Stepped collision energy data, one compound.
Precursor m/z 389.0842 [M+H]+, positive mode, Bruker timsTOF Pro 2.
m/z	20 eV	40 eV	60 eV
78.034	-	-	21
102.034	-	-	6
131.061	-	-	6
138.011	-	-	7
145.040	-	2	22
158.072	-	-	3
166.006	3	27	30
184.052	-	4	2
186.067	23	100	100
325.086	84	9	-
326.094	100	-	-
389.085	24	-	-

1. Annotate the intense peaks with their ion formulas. 325.086 C17H14ClN4O+; 186.067 C10H8N3O+; 166.006 C8H5ClNO+; 78.034 C5H4N+
2. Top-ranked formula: C18H17ClN4O2S
3. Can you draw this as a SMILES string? Cc1c(C(=O)Nc2ccc(Cl)c(CS(C)=O)c2)cnn1-c1ccccn1
